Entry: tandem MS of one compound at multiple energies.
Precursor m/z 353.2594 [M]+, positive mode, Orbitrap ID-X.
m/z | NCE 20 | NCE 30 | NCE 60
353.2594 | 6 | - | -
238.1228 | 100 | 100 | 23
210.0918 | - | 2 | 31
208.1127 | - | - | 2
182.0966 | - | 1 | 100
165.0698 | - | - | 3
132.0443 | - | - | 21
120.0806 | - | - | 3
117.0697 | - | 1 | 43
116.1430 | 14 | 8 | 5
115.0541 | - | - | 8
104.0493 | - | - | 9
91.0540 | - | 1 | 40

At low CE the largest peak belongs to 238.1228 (C16H16NO+); by high CE, 182.0966 (C13H12N+) is largest.
- Write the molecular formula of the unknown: C23H33N2O+
- Elucidated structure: C(C)(C)[N+](C)(CCC(C(N)=O)(c1ccccc1)c1ccccc1)C(C)C
- Which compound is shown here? isopropamide
